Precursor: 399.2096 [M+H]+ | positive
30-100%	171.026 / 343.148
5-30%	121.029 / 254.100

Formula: C20H28F2N2O4
Neutral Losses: C4H8 (butene) to 343.148
Smiles: O=C(c1ccc(OC(F)F)cc1)N1CCC(N(C)CC(=O)OC(C)(C)C)CC1
Name: tert-butyl 2-({1-[4-(difluoromethoxy)benzoyl]piperidin-4-yl}(methyl)amino)acetate
Instrument: Bruker timsTOF Pro 2
Collision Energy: 20/40/60 eV combined
Ccs: 203.4
